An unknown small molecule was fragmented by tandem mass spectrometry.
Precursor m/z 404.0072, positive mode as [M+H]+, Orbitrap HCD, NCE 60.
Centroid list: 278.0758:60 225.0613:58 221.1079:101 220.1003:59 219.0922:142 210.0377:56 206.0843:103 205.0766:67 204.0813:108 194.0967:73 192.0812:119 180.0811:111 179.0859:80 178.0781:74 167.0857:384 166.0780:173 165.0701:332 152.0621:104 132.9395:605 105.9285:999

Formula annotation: C17H14BrN3O2S. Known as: Lesinurad. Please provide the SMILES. OC(=O)CSc1nnc(Br)n1-c1ccc(C2CC2)c2ccccc12.
